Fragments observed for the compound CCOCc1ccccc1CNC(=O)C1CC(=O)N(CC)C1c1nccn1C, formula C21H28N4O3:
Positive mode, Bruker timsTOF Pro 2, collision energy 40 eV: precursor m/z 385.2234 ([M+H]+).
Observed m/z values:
strong, > 30 %: 138.0557 [C7H8NO2+] / 138.1036 [C7H12N3+] / 146.0612 [C9H8NO+] / 149.0720 [C8H9N2O+]
medium, 5–30 %: 83.0610 [C4H7N2+] / 105.0707 [C8H9+] / 112.0766 [C6H10NO+] / 121.0769 [C7H9N2+]
